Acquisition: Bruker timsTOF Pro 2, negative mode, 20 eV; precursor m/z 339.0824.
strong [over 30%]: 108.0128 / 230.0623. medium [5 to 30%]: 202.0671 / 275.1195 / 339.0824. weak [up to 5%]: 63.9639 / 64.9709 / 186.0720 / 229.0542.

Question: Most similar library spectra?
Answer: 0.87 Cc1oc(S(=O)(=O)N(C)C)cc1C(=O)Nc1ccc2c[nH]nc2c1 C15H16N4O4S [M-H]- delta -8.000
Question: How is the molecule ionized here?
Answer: [M-H]-
Question: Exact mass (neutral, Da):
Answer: 340.0893
Question: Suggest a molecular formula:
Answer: C15H17FN2O4S
Question: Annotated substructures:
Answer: amide; sulfonamide; benzene ring; furan; aryl fluoride
Question: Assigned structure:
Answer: Cc1cc(NC(=O)c2cc(S(=O)(=O)N(C)C)oc2C)ccc1F
Question: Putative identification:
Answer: 5-(dimethylsulfamoyl)-N-(4-fluoro-3-methylphenyl)-2-methylfuran-3-carboxamide
